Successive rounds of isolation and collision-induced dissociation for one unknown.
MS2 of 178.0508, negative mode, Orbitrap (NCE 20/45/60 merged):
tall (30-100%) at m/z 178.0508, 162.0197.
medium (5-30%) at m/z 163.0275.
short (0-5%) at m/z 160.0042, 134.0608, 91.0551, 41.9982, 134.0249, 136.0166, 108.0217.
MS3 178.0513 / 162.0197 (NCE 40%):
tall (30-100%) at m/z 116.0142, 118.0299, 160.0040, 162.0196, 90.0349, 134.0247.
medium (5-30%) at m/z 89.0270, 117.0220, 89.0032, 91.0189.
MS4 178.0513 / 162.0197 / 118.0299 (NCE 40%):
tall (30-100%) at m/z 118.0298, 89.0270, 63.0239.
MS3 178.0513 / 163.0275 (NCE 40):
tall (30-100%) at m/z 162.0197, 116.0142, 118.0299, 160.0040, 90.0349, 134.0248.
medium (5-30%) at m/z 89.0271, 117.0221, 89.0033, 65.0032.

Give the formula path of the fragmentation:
C9H8NO3-, minus CH4 gives C8H4NO3-, minus CO2 gives C7H4NO-
C9H8NO3-, minus CH3 gives C8H5NO3-
Which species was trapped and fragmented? [M-H]-
What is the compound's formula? C9H9NO3
State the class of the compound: Isoindoles
Give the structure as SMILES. CC1NC(=O)c2cc(O)cc(O)c21
